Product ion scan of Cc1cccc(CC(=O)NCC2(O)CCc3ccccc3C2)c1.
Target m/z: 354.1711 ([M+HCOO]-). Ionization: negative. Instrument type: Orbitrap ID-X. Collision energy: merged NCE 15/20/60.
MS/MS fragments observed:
44.998 100
105.070 2 C8H9-
290.155 6 C20H20NO-
308.166 8 C20H22NO2-
